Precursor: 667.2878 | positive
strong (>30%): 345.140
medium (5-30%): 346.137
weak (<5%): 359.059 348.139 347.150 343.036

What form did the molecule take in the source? [2M+Na]+
Suggest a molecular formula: C14H21F3N2O3
Which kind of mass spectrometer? Bruker timsTOF Pro 2
Which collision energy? 20 eV
CCS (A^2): 232.5
